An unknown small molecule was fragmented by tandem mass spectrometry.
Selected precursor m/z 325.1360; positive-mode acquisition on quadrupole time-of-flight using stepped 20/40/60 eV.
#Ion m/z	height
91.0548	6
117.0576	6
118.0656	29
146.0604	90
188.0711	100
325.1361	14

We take [M+H]+, so the intact neutral weighs 325.1360 - 1.0073 = 324.1287 Da.
Taking C16H18F2N2O3 from the 50 candidates at 10 ppm (+0.5 ppm error, RDBE 8).
Fragment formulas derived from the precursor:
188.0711 C11H10NO2+, loss of C5H9F2NO
146.0604 C9H8NO+, loss of C7H11F2NO2
118.0656 C8H8N+, loss of C8H11F2NO3
117.0576 C8H7N+, loss of C8H12F2NO3
91.0548 C7H7+, loss of C9H12F2N2O3; benzyl/tropylium
Likely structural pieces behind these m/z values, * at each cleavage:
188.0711 *C(=O)c1ccc2c(c1)CCN2C(C)=O
118.0656 *c1ccc2c(c1)CCN2*
117.0576 *c1ccc2c(c1)CCN2*
The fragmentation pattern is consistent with CC(=O)N1CCc2cc(C(=O)N3CC(F)(F)CC3CO)ccc21, formula C16H18F2N2O3.
